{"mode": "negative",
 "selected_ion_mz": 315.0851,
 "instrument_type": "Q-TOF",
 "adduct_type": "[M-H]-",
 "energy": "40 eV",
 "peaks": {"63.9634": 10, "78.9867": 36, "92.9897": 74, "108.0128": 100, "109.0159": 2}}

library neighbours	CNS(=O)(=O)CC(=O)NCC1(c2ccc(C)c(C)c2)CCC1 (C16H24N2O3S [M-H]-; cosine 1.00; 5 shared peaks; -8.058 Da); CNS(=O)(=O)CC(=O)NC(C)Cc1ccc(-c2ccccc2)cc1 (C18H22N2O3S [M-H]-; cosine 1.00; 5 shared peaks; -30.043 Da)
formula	C13H20N2O3S2
smiles	CNS(=O)(=O)CC(=O)NCc1cc2c(s1)CCCCC2
